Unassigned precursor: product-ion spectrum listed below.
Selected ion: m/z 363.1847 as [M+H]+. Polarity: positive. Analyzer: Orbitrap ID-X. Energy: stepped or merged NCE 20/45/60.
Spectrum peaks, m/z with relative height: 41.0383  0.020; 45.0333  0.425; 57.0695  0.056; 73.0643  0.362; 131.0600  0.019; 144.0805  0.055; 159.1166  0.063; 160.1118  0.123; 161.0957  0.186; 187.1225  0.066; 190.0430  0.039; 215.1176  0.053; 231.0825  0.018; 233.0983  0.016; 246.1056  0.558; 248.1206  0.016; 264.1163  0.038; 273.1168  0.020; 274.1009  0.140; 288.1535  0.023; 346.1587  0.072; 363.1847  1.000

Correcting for [M+H]+, the parent compound comes out at 363.1847 - 1.0073 = 362.1774 Da.
28 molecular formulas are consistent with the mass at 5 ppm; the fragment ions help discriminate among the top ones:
C18H26N4O2S -0.6 ppm, 100%
C9H28FN8O2PS -0.9 ppm, 97%
C15H24F2N4O4 +2.4 ppm, 88%
C11H23FN10OS +3.6 ppm, 94%
The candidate C18H26N4O2S wins on explained fragment intensity; error -0.6 ppm, RDBE 8.
Working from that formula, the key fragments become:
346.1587 C18H24N3O2S+, loss of ammonia (H3N)
274.1009 C14H16N3OS+, loss of C4H11NO
264.1163 C13H18N3OS+, loss of C5H9NO
246.1056 C13H16N3S+, loss of C5H11NO2
73.0643 C4H9O+, loss of C14H18N4OS
57.0695 C4H9+, loss of C14H18N4O2S; butyl cation
45.0333 C2H5O+, loss of C16H22N4OS
Solution: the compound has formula C18H26N4O2S and SMILES COCCCn1c(SCC(N)=O)nnc1-c1ccc(C(C)(C)C)cc1.
